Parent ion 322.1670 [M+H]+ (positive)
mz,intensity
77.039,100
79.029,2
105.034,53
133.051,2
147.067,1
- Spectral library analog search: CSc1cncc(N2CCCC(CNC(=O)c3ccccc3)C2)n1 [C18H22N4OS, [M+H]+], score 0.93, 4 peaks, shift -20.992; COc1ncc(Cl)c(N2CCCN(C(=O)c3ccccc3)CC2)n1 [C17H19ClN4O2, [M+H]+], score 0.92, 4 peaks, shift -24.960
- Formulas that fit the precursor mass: C18H19N5O (+2.4 ppm), C14H25ClFN3O2 (-6.9 ppm), C11H24N5O4P (+9.8 ppm); 26 CHNOPSFCl formulas within 10 ppm
- Which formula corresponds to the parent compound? C18H19N5O
- Which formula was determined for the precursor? C18H20N5O+
- Give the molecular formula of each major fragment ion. 105.034 C7H5O+; 77.039 C6H5+
- Informative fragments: 105.034 = benzoyl; 77.039 = phenyl
- SMILES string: O=C(NCC1CCCN(c2nccnc2C#N)C1)c1ccccc1
- Which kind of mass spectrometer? Bruker timsTOF Pro 2
- CE: 60 eV
- Collision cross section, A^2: 177.5
